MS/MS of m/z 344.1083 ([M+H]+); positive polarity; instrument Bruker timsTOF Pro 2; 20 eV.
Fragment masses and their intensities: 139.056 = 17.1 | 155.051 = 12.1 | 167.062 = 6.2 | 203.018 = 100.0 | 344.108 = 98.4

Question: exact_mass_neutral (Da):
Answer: 343.1002
Question: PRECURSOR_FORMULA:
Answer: C14H19FN3O4S+
Question: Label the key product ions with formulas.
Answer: 203.018 C8H8FO3S+, 139.056 C8H8FO+
Question: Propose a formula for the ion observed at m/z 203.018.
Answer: C8H8FO3S+
Question: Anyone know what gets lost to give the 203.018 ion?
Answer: C6H11N3O
Question: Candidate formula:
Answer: C14H18FN3O4S
Question: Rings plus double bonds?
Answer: 7
Question: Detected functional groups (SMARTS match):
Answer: methoxy, sulfonamide, benzene ring, aryl fluoride
Question: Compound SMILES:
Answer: COc1ccc(S(=O)(=O)Nc2nnc(C(C)(C)C)o2)c(C)c1F
